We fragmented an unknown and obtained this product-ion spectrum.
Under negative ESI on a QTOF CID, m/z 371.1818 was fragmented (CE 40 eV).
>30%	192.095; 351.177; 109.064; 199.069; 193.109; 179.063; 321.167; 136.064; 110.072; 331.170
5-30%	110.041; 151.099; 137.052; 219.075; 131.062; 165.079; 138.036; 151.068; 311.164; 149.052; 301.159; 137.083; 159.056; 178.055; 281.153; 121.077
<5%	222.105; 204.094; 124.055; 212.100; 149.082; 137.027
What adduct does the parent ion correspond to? [M-H]-. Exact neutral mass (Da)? 372.1885. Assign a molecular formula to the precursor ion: C16H22F3N6O-. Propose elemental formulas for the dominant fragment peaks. 351.177 C16H21F2N6O-; 199.069 C9H9F2N2O-; 193.109 C9H13N4O-. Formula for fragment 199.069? C9H9F2N2O-. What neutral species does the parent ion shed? FH (hydrogen fluoride) to 351.177. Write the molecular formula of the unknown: C16H23F3N6O. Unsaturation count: 7. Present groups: tertiary amine, morpholine, pyrazole, trifluoromethyl. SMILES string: CCc1nc(CN2CCOCC2c2c(C)nn(CC(F)(F)F)c2C)n[nH]1.
